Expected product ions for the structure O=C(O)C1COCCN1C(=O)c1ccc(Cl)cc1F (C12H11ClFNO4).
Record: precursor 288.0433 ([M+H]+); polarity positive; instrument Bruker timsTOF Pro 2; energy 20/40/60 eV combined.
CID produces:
156.985	999	C7H3ClFO+
128.991	276	C6H3ClF+
242.038	111	C11H10ClFNO2+
108.984	85	C6H2Cl+
86.060	26	C4H8NO+
